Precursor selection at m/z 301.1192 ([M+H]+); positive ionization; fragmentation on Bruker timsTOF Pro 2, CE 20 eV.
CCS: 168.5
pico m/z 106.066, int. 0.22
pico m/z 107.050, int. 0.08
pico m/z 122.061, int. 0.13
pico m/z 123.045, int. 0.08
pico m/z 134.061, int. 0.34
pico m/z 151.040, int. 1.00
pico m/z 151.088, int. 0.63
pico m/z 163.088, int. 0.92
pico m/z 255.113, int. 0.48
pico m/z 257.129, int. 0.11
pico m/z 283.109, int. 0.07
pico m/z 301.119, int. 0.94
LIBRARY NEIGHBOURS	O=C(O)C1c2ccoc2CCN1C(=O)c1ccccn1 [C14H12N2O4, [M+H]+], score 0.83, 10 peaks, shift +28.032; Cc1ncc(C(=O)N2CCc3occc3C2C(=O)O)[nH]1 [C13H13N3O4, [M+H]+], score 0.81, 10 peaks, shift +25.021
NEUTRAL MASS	300.1110
FORMULA	C16H16N2O4
FRAGMENTS	257.129 C15H17N2O2+, 255.113 C15H15N2O2+, 163.088 C9H11N2O+, 151.088 C8H11N2O+, 151.040 C8H7O3+, 134.061 C8H8NO+, 122.061 C7H8NO+, 106.066 C7H8N+
SMILES	Cc1cnc(C(=O)N2CCc3occc3C2C(=O)O)cc1C
NAME	5-(4,5-dimethylpyridine-2-carbonyl)-4H,5H,6H,7H-furo[3,2-c]pyridine-4-carboxylic acid
